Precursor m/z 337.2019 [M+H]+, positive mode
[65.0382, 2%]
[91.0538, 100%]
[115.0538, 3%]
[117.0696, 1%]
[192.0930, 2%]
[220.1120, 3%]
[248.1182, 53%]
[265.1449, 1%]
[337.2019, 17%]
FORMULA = C20H24N4O
FRAGMENTS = 248.1182 C16H14N3+, 91.0538 C7H7+
DIAGNOSTIC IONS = 91.0538 = benzyl/tropylium
SMILES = CC(C)(CO)NCc1nn(Cc2ccccc2)nc1-c1ccccc1
INSTRUMENT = Orbitrap ID-X
COLLISION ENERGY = NCE 20/30/60 merged
